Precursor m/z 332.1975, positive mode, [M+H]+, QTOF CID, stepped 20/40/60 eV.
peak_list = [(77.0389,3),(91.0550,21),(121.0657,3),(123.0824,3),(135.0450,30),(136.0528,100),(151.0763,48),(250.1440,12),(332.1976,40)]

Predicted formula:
C18H25N3O3
Please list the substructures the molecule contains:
methoxy, tertiary amine, benzene ring, morpholine, pyrazole
Write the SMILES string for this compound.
COc1cccc(CN2CCOC(C)(c3cnn(C)c3)C2)c1OC
